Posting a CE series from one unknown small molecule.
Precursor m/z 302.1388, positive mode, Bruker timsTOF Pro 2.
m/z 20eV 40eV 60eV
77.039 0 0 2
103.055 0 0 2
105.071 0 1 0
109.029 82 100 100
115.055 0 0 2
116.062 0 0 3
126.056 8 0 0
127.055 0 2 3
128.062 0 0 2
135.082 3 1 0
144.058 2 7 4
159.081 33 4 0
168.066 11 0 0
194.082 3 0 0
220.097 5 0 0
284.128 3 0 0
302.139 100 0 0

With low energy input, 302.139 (C17H20NO4+) is the prominent product ion; with high energy input, 109.029 (C6H5O2+) is.
Question: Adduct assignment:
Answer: [M+H]+
Question: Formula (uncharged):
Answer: C17H19NO4
Question: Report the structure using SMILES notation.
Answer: COc1cccc(C2CC(O)CN2C(=O)c2ccoc2C)c1
